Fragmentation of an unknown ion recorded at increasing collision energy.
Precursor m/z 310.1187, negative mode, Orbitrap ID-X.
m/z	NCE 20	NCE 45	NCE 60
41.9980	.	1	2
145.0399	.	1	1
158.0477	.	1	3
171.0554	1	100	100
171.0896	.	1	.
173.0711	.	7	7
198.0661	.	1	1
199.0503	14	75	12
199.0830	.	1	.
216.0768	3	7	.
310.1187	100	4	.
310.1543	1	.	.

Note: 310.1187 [C17H16N3O3-] is the top peak at low CE, replaced by 171.0554 [C10H7N2O-] once the energy is high.
Adduct	[M-H]-
Fragments	199.0503 C11H7N2O2-, 171.0554 C10H7N2O-
Formula	C17H17N3O3
Smiles	O=C(CCc1nc(=O)c2ccccc2[nH]1)NCCc1ccco1
